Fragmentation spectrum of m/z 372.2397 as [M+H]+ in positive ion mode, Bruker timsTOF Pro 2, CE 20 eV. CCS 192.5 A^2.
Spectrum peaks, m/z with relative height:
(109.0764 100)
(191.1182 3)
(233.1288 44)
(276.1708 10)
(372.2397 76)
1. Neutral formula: C20H29N5O2
2. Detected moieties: amide, methoxy, pyrazole
3. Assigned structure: COCCn1nccc1C12CCC(C1)C2C(=O)N(C)Cc1cnn(C)c1C
